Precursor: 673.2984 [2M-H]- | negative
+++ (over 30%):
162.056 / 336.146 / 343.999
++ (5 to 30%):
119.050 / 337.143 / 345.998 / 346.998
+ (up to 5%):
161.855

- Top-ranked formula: C18H19N5O2
- Assign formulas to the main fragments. 336.146 C18H18N5O2-, 162.056 C9H8NO2-, 119.050 C8H7O-
- What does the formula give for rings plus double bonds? 12
- functional_groups: phenol; urea; benzene ring; pyridine; pyrazole
- Best-matching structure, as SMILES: Cc1ccnc(-n2nccc2NC(=O)NC(C)c2cccc(O)c2)c1
- State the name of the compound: 1-[(1S)-1-(3-hydroxyphenyl)ethyl]-3-[1-(4-methylpyridin-2-yl)-1H-pyrazol-5-yl]urea
- Which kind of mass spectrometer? Bruker timsTOF Pro 2
- Energy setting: 40 eV
- Collision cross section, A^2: 240.7
